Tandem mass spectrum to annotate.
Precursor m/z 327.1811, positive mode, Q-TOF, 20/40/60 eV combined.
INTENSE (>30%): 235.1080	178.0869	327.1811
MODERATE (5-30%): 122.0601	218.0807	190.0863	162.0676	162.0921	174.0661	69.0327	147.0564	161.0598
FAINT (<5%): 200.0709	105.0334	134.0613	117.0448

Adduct [M+H]+ -> M = 327.1811 - 1.0073 = 326.1738 Da
Only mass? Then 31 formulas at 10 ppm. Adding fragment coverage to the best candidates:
C18H22N4O2 -1.4 ppm, 100%
C9H24FN8O2P -1.7 ppm, 90%
C11H19FN10O +3.3 ppm, 95%
C15H23FN4O3 -4.9 ppm, 90%
C16H27N2O3P -6.5 ppm, 93%
C18H22N4O2 explains the most fragment signal, so it is taken as the formula (-1.4 ppm, 10 rings plus double bonds).
Fragment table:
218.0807 C10H10N4O2+, loss of C8H13
190.0863 C11H12NO2+, loss of C7H11N3
174.0661 C9H8N3O+, loss of C9H15NO
162.0921 C10H12NO+, loss of C8H11N3O
162.0676 C8H8N3O+, loss of C10H15NO
122.0601 C7H8NO+, loss of C11H15N3O
69.0327 C4H5O+, loss of C14H18N4O
Fragment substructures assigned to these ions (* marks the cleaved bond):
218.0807 *N(*)C(=O)COc1cccc(-n2cncn2)c1
190.0863 *c1cccc(OCC(=O)N(*)C2CC2)c1
174.0661 *COc1cccc(-n2cncn2)c1
162.0676 *Oc1cccc(-n2cncn2)c1
These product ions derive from O=C(COc1cccc(-n2cncn2)c1)N(C1CCCC1)C1CC1, molecular formula C18H22N4O2.
